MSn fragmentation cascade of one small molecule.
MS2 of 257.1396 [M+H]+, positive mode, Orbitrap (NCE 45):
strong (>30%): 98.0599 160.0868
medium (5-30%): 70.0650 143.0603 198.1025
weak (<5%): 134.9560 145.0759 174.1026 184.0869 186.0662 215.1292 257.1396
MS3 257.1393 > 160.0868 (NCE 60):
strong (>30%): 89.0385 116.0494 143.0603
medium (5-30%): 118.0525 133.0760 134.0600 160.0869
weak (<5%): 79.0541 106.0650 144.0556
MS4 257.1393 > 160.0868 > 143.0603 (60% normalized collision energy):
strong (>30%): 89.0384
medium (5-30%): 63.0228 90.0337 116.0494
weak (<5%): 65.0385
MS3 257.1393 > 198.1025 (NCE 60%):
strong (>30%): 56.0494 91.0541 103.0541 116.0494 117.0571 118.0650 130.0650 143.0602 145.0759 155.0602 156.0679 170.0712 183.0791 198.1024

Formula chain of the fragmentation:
C14H17N4O+ -(C5H7NO)-> C9H10N3+ -(H3N)-> C9H7N2+
C14H17N4O+ -(C2H5NO)-> C12H12N3+
- Proposed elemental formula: C14H16N4O
- Structural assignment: Cc1ccc2ncnc(NC3CC(=O)N(C)C3)c2c1
